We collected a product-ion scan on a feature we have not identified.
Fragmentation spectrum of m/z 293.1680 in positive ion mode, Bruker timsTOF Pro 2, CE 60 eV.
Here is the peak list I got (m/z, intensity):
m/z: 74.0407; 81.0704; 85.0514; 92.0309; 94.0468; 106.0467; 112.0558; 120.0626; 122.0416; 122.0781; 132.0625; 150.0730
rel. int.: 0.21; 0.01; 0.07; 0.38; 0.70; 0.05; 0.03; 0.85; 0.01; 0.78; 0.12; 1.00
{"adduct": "[M+H]+", "formula": "C13H22F2N2O3", "smiles": "C1CCCOC1CNC(=O)C1COCCN1CC(F)F", "name": "4-(2,2-difluoroethyl)-N-[(oxan-2-yl)methyl]morpholine-3-carboxamide"}
